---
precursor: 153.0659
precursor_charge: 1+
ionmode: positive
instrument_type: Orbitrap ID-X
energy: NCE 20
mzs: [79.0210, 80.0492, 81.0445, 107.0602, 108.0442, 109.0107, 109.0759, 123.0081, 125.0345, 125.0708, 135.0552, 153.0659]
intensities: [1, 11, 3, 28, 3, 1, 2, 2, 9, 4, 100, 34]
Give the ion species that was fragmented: [M+H]+
Q: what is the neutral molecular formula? C7H8N2O2
Formula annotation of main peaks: 135.0552 C7H7N2O+, 125.0708 C6H9N2O+, 125.0345 C5H5N2O2+, 107.0602 C6H7N2+, 81.0445 C4H5N2+
Can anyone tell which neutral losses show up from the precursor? H2O (water) to 135.0552; CO (carbon monoxide) to 125.0708; C2H4 (ethylene) to 125.0345; CH2O2 (formic acid (or H2O + CO)) to 107.0602
What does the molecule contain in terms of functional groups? carboxylic acid, pyrazole
Please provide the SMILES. O=C(O)c1cn[nH]c1C1CC1
